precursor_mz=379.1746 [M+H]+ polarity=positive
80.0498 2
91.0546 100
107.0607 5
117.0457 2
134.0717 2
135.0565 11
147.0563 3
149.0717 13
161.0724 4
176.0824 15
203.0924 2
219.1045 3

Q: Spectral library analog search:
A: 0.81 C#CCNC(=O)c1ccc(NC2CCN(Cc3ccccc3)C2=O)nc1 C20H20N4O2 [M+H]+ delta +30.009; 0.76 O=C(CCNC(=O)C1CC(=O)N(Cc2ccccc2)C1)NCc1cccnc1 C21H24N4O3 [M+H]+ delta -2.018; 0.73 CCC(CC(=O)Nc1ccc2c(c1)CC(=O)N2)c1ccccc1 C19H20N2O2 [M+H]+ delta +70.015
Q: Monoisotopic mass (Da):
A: 378.1667
Q: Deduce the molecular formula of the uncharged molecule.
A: C19H21F3N4O
Q: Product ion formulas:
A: 176.0824 C9H10N3O+; 161.0724 C9H9N2O+; 149.0717 C8H9N2O+; 91.0546 C7H7+
Q: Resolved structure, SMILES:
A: Cc1oc2nc(CN(CCC(F)(F)F)Cc3ccccc3)nc(N)c2c1C
Q: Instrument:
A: Bruker timsTOF Pro 2
Q: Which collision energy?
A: 60 eV
Q: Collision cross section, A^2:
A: 185.8
